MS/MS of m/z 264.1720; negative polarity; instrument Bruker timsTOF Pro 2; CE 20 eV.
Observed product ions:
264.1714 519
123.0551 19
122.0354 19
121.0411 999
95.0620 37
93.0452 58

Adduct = [M-H]-
Formula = C14H23N3O2
Smiles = C(C)(C)C1(CO)CCN(C(=O)Cc2cc(C)[nH]n2)C1
Name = 1-[3-(hydroxymethyl)-3-(propan-2-yl)pyrrolidin-1-yl]-2-(5-methyl-1H-pyrazol-3-yl)ethan-1-one
